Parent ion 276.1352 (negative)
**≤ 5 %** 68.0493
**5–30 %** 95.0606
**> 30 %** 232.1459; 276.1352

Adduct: [M-H]-
Formula: C14H19N3O3
Fragments: 232.1459 C13H18N3O-, 95.0606 C5H7N2-
Groups: carboxylic acid, amide, pyrrolidine, pyrazole
Smiles: Cc1cnn(C)c1C(=O)N1CCC2(C(=O)O)CCCC12
Name: rac-(3aR,6aS)-1-(1,4-dimethyl-1H-pyrazole-5-carbonyl)-octahydrocyclopenta[b]pyrrole-3a-carboxylic acid
Instrument: Bruker timsTOF Pro 2
Collision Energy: stepped 20/40/60 eV
Ccs: 189.6
